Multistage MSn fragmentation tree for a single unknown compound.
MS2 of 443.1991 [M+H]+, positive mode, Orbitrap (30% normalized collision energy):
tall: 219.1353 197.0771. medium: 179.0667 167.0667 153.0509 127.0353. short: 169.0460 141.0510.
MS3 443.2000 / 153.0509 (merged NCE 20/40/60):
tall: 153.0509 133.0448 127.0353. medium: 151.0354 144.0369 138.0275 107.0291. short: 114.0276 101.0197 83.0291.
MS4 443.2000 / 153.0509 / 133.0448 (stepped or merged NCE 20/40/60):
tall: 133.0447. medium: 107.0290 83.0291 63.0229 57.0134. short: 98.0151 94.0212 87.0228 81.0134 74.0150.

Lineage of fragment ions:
C22H25F2N6O2+, minus C13H18N6O2 gives C9H7F2+, minus FH gives C9H6F+
{"formula": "C22H24F2N6O2", "smiles": "CC1CN(C(=O)C2(c3ccc(F)cc3F)CCOCC2)CCN1c1nccn2cnnc12"}
